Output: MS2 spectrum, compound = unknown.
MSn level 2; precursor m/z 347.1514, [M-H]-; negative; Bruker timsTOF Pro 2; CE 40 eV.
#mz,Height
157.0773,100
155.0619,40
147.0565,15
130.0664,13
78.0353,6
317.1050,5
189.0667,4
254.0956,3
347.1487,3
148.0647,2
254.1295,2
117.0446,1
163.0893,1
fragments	157.0773 C10H9N2-, 155.0619 C10H7N2-, 147.0565 C8H7N2O-, 130.0664 C9H8N-, 78.0353 C5H4N-
formula	C20H20N4O2
groups	amide; benzene ring; pyridine
smiles	CC(=O)N(C)c1ccc(NC(=O)c2cccn2Cc2cccnc2)cc1
name	N-[4-(N-methylacetamido)phenyl]-1-[(pyridin-3-yl)methyl]-1H-pyrrole-2-carboxamide
